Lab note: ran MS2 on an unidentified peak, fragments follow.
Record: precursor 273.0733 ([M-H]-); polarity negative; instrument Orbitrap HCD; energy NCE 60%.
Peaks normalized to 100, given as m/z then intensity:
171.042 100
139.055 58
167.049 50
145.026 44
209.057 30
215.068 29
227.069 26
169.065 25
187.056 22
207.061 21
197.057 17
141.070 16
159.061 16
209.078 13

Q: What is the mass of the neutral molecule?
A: 274.0817
Q: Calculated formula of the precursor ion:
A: C13H12F3O3-
Q: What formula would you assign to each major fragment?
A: 209.057 C12H8F3-, 171.042 C9H6F3-, 167.049 C12H7O-, 145.026 C7H4F3-, 139.055 C11H7-
Q: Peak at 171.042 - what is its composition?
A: C9H6F3-
Q: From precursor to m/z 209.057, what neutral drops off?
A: CH4O3
Q: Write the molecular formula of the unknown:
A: C13H13F3O3
Q: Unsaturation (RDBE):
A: 6
Q: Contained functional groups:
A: carboxylic acid, benzene ring, trifluoromethyl
Q: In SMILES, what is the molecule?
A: O=C(O)C1(c2cccc(C(F)(F)F)c2)CCOCC1
